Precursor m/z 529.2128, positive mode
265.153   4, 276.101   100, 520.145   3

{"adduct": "[2M+Na]+", "neutral_mass": "253.1114", "formula": "C13H16FNO3", "instrument": "Bruker timsTOF Pro 2", "collision_energy": "20 eV", "ccs": "215.9"}
